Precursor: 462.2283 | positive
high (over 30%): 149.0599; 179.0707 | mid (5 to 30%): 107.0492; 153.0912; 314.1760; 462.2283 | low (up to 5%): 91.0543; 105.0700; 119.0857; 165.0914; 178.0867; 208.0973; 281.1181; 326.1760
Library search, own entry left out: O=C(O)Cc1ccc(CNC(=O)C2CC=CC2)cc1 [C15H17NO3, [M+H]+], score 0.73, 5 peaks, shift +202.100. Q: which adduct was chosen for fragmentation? [M+H]+. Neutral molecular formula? C28H31NO5. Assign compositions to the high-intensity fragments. 314.1760 C19H24NO3+, 179.0707 C10H11O3+, 149.0599 C9H9O2+. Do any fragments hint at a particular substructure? 91.0543 = benzyl/tropylium. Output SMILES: COc1cc(C(=O)N(CCCc2ccccc2)Cc2ccc(CC(=O)O)cc2)cc(OC)c1C. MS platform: Orbitrap ID-X. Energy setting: 30% (normalized).
